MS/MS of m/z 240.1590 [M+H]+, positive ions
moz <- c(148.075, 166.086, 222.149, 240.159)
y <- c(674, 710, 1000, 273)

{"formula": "C13H21NO3", "fragments": "222.149 C13H20NO2+; 166.086 C9H12NO2+; 148.075 C9H10NO+", "class": "Benzene and substituted derivatives / Benzyl alcohols", "smiles": "CC(C)(C)NCC(O)c1ccc(O)c(CO)c1", "name": "Salbutamol", "instrument": "Orbitrap ID-X", "collision_energy": "15% (normalized)"}
